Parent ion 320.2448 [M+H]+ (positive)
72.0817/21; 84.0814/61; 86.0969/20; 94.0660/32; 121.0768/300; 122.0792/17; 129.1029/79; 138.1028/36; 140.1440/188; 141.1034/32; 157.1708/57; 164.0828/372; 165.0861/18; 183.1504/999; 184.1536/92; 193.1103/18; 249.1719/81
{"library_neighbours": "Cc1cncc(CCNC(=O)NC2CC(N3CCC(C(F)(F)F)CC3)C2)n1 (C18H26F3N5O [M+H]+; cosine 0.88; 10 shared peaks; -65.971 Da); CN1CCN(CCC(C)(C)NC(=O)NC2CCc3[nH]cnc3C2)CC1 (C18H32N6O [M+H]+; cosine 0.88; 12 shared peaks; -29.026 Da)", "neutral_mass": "319.2372", "formula": "C17H29N5O", "precursor_ion": "C17H30N5O+", "smiles": "CC(C)(CNC(=O)NC1CCc2[nH]cnc2C1)CN1CCCC1", "instrument": "Bruker timsTOF Pro 2", "collision_energy": "40 eV", "ccs": "179.2"}
